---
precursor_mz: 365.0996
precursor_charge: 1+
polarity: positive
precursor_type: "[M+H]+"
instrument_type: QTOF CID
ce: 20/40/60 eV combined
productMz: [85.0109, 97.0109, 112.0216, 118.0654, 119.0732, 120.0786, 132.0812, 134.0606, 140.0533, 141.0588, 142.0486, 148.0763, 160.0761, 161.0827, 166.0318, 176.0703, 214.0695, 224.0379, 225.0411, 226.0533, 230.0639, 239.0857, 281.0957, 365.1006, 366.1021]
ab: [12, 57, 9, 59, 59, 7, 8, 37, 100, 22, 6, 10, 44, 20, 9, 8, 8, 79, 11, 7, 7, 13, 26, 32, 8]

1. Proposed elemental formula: C17H20N2O3S2
2. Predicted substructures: amide; sulfonamide; benzene ring; thiophene
3. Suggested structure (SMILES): c1(S(=O)(=O)N(CC)Cc2cccs2)ccc2c(c1)CCN2C(C)=O
